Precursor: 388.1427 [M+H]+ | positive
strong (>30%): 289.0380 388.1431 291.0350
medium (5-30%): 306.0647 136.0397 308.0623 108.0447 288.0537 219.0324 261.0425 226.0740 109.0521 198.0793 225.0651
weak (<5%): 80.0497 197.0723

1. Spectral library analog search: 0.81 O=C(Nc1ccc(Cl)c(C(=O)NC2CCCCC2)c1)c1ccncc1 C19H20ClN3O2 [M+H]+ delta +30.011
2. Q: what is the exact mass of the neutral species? 387.1350
3. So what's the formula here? C20H22ClN3O3
4. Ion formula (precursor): C20H23ClN3O3+
5. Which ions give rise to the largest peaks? 306.0647 C14H13ClN3O3+; 289.0380 C14H10ClN2O3+; 288.0537 C14H11ClN3O2+; 136.0397 C7H6NO2+; 108.0447 C6H6NO+
6. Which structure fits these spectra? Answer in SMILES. Cn1ccc(C(=O)Nc2ccc(Cl)c(C(=O)NC3CCCCC3)c2)cc1=O
7. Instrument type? Bruker timsTOF Pro 2
8. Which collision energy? stepped 20/40/60 eV
9. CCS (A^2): 190.7
